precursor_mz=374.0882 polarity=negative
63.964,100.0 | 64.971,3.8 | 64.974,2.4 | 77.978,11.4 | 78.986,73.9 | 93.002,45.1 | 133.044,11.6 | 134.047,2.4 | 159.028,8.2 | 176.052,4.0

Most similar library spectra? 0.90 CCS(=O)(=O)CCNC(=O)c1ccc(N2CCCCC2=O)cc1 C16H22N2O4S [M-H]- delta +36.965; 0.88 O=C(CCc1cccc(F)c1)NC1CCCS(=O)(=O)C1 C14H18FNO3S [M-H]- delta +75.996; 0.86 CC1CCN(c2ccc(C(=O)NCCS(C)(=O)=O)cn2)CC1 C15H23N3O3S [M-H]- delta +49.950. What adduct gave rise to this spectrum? [M+HCOO]-. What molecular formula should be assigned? C15H17F2NO3S. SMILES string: C1CCS(=O)(=O)CC1NC(=O)C1CC1c1cccc(F)c1F. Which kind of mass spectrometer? Bruker timsTOF Pro 2. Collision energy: 60 eV. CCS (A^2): 186.5.
